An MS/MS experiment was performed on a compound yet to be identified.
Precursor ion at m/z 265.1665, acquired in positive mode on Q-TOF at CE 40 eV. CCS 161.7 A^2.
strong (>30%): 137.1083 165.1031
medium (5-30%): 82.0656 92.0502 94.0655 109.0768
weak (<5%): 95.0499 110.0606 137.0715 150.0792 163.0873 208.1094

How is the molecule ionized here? [M+H]+
Which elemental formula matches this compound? C13H20N4O2
Deduced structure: CCc1n[nH]c(=O)c(CNC(=O)NC2CC2)c1CC
